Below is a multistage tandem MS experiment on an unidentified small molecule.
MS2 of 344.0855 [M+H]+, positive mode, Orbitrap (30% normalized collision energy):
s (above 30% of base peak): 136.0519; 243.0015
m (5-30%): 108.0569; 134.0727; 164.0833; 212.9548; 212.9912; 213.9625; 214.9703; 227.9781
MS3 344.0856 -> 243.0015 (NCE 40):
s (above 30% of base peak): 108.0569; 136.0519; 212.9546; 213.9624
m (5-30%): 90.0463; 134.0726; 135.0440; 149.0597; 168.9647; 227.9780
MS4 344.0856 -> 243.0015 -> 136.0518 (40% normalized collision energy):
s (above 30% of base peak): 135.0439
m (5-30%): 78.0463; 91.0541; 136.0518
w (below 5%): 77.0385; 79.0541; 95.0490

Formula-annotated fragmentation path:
C15H23BrNO3+ -(C5H11NO)-> C10H12BrO2+
FORMULA	C15H22BrNO3
SMILES	CCOc1c(CNCC2CCCO2)cc(Br)cc1OC
NAME	N-(5-bromo-2-ethoxy-3-methoxybenzyl)-N-(tetrahydro-2-furanylmethyl)amine
